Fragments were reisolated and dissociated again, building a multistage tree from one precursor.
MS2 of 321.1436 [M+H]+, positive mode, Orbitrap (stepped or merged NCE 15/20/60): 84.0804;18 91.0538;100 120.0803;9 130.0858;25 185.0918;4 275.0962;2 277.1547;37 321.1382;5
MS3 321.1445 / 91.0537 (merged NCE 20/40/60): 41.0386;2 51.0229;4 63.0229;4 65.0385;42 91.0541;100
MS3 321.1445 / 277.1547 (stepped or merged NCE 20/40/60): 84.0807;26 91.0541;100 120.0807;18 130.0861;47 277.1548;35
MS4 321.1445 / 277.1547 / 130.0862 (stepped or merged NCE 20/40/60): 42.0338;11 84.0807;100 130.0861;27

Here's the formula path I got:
C16H21N2O5+, minus C9H14N2O5 gives C7H7+
C16H21N2O5+, minus CO2 gives C15H21N2O3+, minus C9H9NO gives C6H12NO2+
1. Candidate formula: C16H20N2O5
2. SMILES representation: CC1(C(=O)O)CCCN1C(=O)CNC(=O)OCc1ccccc1
